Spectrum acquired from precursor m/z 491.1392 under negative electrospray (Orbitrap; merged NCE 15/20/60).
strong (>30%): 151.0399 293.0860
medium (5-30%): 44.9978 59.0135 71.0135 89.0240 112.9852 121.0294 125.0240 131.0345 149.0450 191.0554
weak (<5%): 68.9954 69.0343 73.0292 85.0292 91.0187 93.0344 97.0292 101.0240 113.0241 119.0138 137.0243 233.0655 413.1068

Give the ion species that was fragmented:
[M+HCOO]-
Suggest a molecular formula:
C19H26O12
Enter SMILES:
COC(=O)c1ccccc1OC1OC(COC2OCC(O)C(O)C2O)C(O)C(O)C1O
Putative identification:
Gaultherin
Which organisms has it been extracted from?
Paeonia tenuifolia, Paeonia anomala and others
